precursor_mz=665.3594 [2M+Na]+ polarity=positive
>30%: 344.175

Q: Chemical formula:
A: C17H24FN3O2
Q: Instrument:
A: Bruker timsTOF Pro 2
Q: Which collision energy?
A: 40 eV
Q: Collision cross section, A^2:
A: 266.2
